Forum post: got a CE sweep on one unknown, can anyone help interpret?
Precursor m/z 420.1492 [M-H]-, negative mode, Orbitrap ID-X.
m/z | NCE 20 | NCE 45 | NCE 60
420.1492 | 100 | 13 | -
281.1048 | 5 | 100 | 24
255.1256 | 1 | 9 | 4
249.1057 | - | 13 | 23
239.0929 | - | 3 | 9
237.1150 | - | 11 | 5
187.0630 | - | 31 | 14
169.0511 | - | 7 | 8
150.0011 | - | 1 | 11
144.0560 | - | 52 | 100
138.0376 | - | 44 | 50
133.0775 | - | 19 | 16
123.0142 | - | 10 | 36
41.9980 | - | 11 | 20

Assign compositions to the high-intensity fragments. 281.1048 C15H13N4O2-, 249.1057 C13H17N2OS-, 237.1150 C14H13N4-, 187.0630 C9H7N4O-, 150.0011 C7H4NOS-, 138.0376 C7H8NS-, 123.0142 C6H5NS-, 41.9980 CNO-
Elemental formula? C22H23N5O2S
Compound: N-[3-(METHYLSULFANYL)PHENYL]-1-[5-(PYRIDIN-4-YL)-1H-PYRAZOLE-3-CARBONYL]PIPERIDINE-4-CARBOXAMIDE
Best-matching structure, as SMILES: CSc1cccc(NC(=O)C2CCN(C(=O)c3cc(-c4ccncc4)n[nH]3)CC2)c1
